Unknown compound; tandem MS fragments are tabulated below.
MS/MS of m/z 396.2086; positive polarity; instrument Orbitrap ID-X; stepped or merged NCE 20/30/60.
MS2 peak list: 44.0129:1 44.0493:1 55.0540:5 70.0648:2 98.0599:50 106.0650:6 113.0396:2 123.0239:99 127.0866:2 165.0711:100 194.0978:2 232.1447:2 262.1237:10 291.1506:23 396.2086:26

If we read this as [M+H]+, the neutral should be 396.2086 - 1.0073 = 395.2013 Da.
Accurate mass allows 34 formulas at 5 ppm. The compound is C23H26FN3O2 (+1.1 ppm, 12 rings plus double bonds).
Given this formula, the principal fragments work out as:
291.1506 C16H20FN2O2+, loss of C7H7N
262.1237 C15H17FNO2+, loss of C8H10N2
165.0711 C10H10FO+, loss of C13H17N3O
123.0239 C7H4FO+, loss of C16H23N3O
98.0599 C5H8NO+, loss of C18H19FN2O
Substructures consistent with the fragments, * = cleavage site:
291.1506 *NC(=O)C1(*)CCN(CCCC(=O)c2ccc(F)cc2)CC1
165.0711 *CCCC(=O)c1ccc(F)cc1
123.0239 *C(=O)c1ccc(F)cc1
Ontology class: Organic oxygen compounds > Organooxygen compounds > Carbonyl compounds
Hit: spiperone, C23H26FN3O2, O=C(CCCN1CCC2(CC1)C(=O)NCN2c1ccccc1)c1ccc(F)cc1
